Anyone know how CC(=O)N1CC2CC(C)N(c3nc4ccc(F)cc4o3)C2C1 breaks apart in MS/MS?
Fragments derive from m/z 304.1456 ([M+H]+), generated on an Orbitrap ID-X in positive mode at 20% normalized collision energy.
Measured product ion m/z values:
30-100%: 304.1456 [C16H19FN3O2+]
5-30%: 151.0751; 262.1349 [C14H17FN3O+]
0-5%: 110.0960 [C7H12N+]; 245.1080 [C14H14FN2O+]
